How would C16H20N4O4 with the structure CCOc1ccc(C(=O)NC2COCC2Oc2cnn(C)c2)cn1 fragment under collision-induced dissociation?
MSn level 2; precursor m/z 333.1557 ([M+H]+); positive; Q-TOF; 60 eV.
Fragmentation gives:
66.0337 : 65 [C4H4N+] / 78.0331 : 25 [C5H4N+] / 94.0289 : 569 [C5H4NO+] / 98.0960 : 23 / 99.0553 : 65 [C4H7N2O+] / 122.0239 : 1000 [C6H4NO2+] / 122.0602 : 35 [C7H8NO+] / 134.0603 : 37 [C8H8NO+] / 139.0508 : 26 [C6H7N2O2+] / 150.0551 : 36 [C8H8NO2+]
CCS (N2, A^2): 182.2
